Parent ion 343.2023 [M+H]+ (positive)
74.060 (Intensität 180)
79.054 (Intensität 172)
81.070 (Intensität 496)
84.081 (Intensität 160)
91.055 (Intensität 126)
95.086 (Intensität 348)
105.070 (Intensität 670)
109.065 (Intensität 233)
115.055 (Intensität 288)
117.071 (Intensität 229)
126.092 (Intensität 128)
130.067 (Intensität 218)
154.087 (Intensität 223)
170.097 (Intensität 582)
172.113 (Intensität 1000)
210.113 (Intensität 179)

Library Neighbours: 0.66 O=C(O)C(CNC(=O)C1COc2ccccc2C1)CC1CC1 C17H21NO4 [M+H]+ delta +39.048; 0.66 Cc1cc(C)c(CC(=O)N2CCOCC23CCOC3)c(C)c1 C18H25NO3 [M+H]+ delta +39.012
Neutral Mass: 342.1943
Candidate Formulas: C20H26N2O3 (+2.0 ppm), C16H30F3O2P (+4.3 ppm), C20H29ClF2 (+7.1 ppm), C17H27F5O (-9.3 ppm); 40 CHNOPSFCl formulas within 10 ppm
Formula: C20H26N2O3
Fragments: 172.113 C12H14N+, 170.097 C12H12N+, 117.071 C9H9+, 115.055 C9H7+, 109.065 C7H9O+, 105.070 C8H9+, 95.086 C7H11+, 81.070 C6H9+
Rdbe: 9
Smiles: O=C1CC2(CCCC2)C(=O)N1CC(O)CN1CCc2ccccc2C1
Instrument: Bruker timsTOF Pro 2
Collision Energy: 60 eV
Ccs: 182.7
